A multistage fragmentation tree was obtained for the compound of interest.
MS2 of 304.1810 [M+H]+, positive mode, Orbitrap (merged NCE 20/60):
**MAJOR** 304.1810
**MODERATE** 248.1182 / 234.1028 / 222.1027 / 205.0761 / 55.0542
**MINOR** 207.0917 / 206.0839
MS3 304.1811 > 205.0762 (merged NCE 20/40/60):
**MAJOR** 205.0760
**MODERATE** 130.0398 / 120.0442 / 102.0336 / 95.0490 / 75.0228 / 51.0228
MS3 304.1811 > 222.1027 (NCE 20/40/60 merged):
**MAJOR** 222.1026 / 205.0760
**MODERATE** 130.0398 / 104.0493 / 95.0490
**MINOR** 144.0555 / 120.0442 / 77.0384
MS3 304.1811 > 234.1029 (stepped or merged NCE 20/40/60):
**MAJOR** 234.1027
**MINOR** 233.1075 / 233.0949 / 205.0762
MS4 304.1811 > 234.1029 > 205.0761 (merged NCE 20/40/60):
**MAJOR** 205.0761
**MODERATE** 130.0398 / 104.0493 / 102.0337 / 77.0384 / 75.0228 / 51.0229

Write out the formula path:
C20H22N3+ -(C6H13N)-> C14H9N2+
C20H22N3+ -(C6H10)-> C14H12N3+
C20H22N3+ -(C5H10)-> C15H12N3+ -(CH3N)-> C14H9N2+
Formula	C20H21N3
Smiles	CC1CCCCN1c1nc(-c2ccccc2)nc2ccccc12
